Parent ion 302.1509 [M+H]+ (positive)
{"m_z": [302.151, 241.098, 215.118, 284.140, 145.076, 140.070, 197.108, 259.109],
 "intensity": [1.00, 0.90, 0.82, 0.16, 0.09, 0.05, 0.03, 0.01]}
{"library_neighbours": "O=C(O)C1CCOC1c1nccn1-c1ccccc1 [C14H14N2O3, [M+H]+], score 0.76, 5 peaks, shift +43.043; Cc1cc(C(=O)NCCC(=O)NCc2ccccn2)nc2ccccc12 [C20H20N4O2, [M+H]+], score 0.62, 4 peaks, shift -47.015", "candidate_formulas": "C13H26ClF2NS (-2.1 ppm), C16H19N3O3 (+3.3 ppm), C16H22ClF2N (+9.1 ppm), C13H20F5NO (-9.6 ppm); 30 CHNOPSFCl formulas within 10 ppm", "formula": "C16H19N3O3", "fragments": "284.140 C16H18N3O2+; 241.098 C14H13N2O2+; 215.118 C13H15N2O+", "smiles": "O=C(NCCO)C1CCOC1c1nccn1-c1ccccc1", "instrument": "Bruker timsTOF Pro 2", "collision_energy": "20 eV", "ccs": "169.5"}
